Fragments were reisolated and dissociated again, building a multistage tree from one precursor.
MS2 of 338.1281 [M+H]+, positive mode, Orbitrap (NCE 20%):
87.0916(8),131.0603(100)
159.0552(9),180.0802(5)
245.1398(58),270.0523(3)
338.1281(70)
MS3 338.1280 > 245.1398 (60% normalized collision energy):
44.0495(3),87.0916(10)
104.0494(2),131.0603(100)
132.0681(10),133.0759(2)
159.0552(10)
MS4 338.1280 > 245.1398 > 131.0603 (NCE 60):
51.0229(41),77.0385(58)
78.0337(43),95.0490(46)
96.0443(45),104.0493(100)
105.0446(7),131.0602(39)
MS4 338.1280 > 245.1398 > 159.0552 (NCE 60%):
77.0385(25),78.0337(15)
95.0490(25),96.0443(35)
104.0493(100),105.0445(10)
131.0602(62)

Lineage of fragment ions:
C14H20N5O3S+ -(CH3NO2S)-> C13H17N4O+ -(C5H10N2O)-> C8H7N2+
C14H20N5O3S+ -(CH3NO2S)-> C13H17N4O+ -(C4H10N2)-> C9H7N2O+
Formula: C14H19N5O3S. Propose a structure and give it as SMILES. CNS(=O)(=O)N1CCN(C(=O)Cc2c[nH]c3ncccc23)CC1.
